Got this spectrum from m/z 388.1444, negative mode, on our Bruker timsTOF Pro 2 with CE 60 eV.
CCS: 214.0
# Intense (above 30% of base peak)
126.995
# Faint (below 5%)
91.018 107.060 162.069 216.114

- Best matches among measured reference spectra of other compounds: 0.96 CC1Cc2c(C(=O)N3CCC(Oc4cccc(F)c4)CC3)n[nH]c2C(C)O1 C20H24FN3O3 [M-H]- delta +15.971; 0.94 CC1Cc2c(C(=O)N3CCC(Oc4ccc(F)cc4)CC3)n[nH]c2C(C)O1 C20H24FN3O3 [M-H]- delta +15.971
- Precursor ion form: [M-H]-
- State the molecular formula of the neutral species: C20H24ClN3O3
- Structure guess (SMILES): CC1Cc2c(C(=O)N3CCC(Oc4ccccc4Cl)CC3)n[nH]c2C(C)O1
